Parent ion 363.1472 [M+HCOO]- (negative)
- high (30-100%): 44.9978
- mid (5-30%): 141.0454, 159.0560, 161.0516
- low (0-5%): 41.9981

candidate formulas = C16H19FN4O2 (-0.7 ppm), C18H23ClN2O (-2.8 ppm), C15H26O5S (-3.5 ppm), C13H20F2N4O3 (-4.2 ppm); 21 CHNOPSFCl formulas within 5 ppm
formula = C16H19FN4O2
precursor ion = C17H20FN4O4-
fragments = 161.0516 C9H6FN2-; 141.0454 C9H5N2-
diagnostic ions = 41.9981 = cyanate
smiles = CC1(NC(=O)NCc2ccc(-n3ccnc3)c(F)c2)CCOC1
instrument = Orbitrap ID-X
collision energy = NCE 60%
